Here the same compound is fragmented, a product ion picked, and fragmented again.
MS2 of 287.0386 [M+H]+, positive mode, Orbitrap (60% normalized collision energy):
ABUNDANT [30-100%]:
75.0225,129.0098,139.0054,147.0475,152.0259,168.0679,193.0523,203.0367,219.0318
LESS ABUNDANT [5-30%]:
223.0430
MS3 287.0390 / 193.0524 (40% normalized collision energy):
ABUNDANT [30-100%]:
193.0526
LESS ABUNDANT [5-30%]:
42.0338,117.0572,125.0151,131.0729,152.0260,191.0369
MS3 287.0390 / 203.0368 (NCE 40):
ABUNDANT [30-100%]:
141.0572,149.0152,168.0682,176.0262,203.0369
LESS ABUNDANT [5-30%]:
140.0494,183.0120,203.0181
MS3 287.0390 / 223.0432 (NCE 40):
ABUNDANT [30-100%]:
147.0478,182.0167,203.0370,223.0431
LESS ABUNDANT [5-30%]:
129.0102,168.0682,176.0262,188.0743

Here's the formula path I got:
C12H10ClF2N2O2+, minus C2F2O2 gives C10H10ClN2+
C12H10ClF2N2O2+, minus CH2F2O2 gives C11H8ClN2+
C12H10ClF2N2O2+, minus CHFO2 gives C11H9ClFN2+
formula: C12H9ClF2N2O2
smiles: Cc1nn(-c2cccc(Cl)c2)c(C(F)F)c1C(=O)O
name: 1-(3-chlorophenyl)-5-(difluoromethyl)-3-methyl-1H-pyrazole-4-carboxylic acid
